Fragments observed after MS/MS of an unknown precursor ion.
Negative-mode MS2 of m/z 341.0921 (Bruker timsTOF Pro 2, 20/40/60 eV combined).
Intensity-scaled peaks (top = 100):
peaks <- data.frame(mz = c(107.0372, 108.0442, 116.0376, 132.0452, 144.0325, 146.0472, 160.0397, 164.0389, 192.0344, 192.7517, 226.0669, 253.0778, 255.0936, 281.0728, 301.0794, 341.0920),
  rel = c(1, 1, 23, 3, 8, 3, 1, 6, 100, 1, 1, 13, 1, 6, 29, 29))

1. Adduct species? [M-H]-
2. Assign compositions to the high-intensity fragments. 301.0794 C16H11F2N2O2-, 253.0778 C15H10FN2O-, 192.0344 C9H5FN2O2-, 144.0325 C8H4N2O-, 116.0376 C7H4N2-
3. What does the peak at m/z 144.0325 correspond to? C8H4N2O-
4. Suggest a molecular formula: C16H14F4N2O2
5. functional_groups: amide, benzene ring, pyridine, trifluoromethyl, aryl fluoride
6. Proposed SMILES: Cc1cc(=O)c(C(=O)N(Cc2ccc(F)cc2)CC(F)(F)F)c[nH]1
